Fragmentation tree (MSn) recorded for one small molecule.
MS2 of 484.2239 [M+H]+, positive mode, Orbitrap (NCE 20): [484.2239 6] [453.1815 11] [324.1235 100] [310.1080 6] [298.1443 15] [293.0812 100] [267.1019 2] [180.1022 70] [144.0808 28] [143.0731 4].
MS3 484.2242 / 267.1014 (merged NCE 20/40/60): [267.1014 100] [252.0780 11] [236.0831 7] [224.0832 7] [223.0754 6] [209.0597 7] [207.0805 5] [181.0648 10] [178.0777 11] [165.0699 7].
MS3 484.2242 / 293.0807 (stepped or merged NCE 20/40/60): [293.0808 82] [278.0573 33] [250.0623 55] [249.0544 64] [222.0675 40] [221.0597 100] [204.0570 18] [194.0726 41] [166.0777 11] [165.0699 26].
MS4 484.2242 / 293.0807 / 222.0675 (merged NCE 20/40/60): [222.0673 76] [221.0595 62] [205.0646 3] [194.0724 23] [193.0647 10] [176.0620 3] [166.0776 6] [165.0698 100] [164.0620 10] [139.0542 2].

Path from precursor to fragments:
C29H30N3O4+, minus C12H15N3O gives C17H15O3+
C29H30N3O4+, minus C11H17N3 gives C18H13O4+
formula: C29H29N3O4
smiles: COc1ccc(C2C(C(=O)NCCc3c[nH]c4ccccc34)c3ccccc3C(=O)N2C)cc1OC
